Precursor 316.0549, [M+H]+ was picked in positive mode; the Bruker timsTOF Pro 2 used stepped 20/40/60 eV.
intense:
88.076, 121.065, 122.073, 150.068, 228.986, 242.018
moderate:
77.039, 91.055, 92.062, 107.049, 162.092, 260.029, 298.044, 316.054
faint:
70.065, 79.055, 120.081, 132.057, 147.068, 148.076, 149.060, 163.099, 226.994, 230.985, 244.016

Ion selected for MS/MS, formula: C13H19BrNO3+. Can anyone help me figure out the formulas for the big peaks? 242.018 C10H13BrNO+; 122.073 C8H10O+; 88.076 C4H10NO+. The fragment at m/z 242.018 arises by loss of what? C3H6O2. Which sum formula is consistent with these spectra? C13H18BrNO3. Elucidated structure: CCC(=O)N(C)C(CO)c1cc(OC)ccc1Br.
